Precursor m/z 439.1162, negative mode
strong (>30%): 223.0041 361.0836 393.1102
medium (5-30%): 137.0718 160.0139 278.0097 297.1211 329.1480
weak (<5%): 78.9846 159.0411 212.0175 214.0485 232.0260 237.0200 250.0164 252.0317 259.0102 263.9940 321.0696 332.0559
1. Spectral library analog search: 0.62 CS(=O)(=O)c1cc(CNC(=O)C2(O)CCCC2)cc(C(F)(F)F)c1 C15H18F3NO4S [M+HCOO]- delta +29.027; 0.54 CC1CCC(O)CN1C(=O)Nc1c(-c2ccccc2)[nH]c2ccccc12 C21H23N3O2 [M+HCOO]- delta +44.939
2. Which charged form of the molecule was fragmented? [M+HCOO]-
3. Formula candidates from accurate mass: C16H21F3N2O4S (+1.5 ppm), C14H24ClN4O5P (+1.8 ppm), C21H18F4O3 (-3.1 ppm), C13H20ClFN6O5 (+3.1 ppm), C10H20ClN10O3P (+8.6 ppm); 181 CHNOPSFCl formulas within 10 ppm
4. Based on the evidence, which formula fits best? C16H21F3N2O4S
5. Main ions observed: 393.1102 C16H20F3N2O4S-, 361.0836 C15H16F3N2O3S-, 297.1211 C15H16F3N2O-, 137.0718 C7H9N2O-
6. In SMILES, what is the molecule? C1NCCC(C(=O)NCc2cc(C(F)(F)F)cc(S(C)(=O)=O)c2)C1OC
7. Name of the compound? N-{[3-methanesulfonyl-5-(trifluoromethyl)phenyl]methyl}-3-methoxypiperidine-4-carboxamide
8. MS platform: Bruker timsTOF Pro 2
9. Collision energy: 40 eV
10. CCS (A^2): 205.6
